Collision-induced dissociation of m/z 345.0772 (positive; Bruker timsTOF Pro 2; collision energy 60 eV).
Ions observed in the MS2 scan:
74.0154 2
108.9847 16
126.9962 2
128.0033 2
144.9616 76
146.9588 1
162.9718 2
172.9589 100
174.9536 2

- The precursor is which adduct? [M+H]+
- Molecular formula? C15H18Cl2N2O3
- 2D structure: N1(CCCC(=O)O)CCN(C(=O)c2ccc(Cl)cc2Cl)CC1
